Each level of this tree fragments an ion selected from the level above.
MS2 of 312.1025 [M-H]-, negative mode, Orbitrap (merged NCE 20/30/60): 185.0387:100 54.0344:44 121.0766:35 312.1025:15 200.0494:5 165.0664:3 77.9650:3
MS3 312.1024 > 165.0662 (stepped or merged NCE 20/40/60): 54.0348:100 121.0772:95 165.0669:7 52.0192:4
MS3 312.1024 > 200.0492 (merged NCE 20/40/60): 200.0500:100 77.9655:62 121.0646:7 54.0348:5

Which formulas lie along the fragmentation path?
C13H18N3O4S- -(C6H8O2)-> C7H10N3O2S-
What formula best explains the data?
C13H19N3O4S
Propose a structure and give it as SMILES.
Cn1nc(C2CC2)cc1S(=O)(=O)N1CCCC1(C)C(=O)O
